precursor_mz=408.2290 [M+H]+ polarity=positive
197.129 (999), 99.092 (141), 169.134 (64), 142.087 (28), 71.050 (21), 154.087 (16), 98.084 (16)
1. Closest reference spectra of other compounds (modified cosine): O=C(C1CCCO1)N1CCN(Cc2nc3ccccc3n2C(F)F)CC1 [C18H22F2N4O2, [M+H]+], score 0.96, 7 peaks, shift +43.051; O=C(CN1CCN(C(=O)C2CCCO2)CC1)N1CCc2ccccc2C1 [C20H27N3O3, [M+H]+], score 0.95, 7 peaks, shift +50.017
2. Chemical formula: C24H29N3O3
3. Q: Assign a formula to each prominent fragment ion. 197.129 C10H17N2O2+, 169.134 C9H17N2O+, 99.092 C5H11N2+
4. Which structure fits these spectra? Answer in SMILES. O=C(CCN1CCN(C(=O)C2CCCO2)CC1)Nc1ccccc1-c1ccccc1
5. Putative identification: N-{[1,1'-biphenyl]-2-yl}-3-[4-(oxolane-2-carbonyl)piperazin-1-yl]propanamide
6. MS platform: Bruker timsTOF Pro 2
7. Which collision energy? 40 eV
8. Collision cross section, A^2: 205.6
